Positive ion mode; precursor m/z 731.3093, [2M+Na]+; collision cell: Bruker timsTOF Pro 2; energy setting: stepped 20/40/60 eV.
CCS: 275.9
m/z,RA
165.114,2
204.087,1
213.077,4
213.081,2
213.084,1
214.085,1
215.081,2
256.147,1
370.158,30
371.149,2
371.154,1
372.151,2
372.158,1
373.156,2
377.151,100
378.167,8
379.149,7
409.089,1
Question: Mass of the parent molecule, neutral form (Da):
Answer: 354.1613
Question: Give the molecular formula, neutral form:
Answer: C17H26N2O4S
Question: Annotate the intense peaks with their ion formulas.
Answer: 377.151 C17H26N2NaO4S+
